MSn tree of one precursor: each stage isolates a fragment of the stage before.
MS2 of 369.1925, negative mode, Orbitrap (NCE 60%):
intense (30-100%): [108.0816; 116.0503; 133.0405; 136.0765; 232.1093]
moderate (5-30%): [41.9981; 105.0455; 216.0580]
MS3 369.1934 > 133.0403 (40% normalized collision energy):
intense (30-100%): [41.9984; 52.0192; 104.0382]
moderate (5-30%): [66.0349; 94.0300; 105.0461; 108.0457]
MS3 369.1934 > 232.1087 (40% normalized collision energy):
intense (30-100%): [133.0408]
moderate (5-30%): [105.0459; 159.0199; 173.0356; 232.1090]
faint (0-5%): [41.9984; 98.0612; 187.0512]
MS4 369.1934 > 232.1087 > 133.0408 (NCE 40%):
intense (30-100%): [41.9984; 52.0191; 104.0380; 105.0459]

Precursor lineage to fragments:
C20H25N4O3- -(C13H20N2O2)-> C7H5N2O-
C20H25N4O3- -(C8H11NO)-> C12H14N3O2- -(C5H9NO)-> C7H5N2O-
ADDUCT	[M-H]-
FORMULA	C20H26N4O3
SMILES	N(C(=O)c1cc(C(C)C)[nH]c(=O)c1)c1ccc(NC(=O)CCN(C)C)cc1
